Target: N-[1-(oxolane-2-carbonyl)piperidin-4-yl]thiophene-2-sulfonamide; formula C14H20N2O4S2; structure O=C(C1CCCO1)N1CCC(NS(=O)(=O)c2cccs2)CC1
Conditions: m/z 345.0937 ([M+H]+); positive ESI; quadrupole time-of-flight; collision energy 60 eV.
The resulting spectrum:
67.055:2[C5H7+] 71.049:100[C4H7O+] 81.034:3[C5H5O+] 82.064:5[C5H8N+] 82.995:4[C4H3S+] 84.081:27[C5H10N+] 91.055:3 98.990:10 146.957:19[C4H3O2S2+] 146.960:3
Collision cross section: 176.6
